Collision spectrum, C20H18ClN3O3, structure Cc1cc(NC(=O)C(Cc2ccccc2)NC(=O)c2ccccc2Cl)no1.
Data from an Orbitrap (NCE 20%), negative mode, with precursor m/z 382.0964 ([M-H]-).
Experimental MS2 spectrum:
41.998	3
96.032	3
97.040	58
154.005	3
193.016	24
213.053	77
226.097	30
227.081	11
228.076	8
240.040	7
255.063	15
284.046	32
290.092	16
303.099	4
304.107	100
318.122	3
331.094	19
340.084	11
346.117	14
382.094	5
